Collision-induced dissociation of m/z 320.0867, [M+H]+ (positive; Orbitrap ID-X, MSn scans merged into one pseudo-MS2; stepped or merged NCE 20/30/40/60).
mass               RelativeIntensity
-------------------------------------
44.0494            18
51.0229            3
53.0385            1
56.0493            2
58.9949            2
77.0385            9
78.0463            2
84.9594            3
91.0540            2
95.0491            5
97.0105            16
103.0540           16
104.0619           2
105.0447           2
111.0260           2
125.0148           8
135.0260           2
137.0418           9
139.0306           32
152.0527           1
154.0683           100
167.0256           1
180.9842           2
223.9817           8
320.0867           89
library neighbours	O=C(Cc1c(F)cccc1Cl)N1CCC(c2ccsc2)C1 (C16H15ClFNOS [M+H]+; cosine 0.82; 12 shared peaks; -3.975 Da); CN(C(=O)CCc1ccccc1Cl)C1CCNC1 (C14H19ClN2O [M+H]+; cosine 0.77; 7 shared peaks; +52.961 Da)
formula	C17H18ClNOS
fragments	154.0683 C8H12NS+, 139.0306 C8H8Cl+, 103.0540 C8H7+, 97.0105 C5H5S+, 44.0494 C2H6N+
rdbe	9
smiles	O=C(CCc1cccc(Cl)c1)N1CCC(c2ccsc2)C1
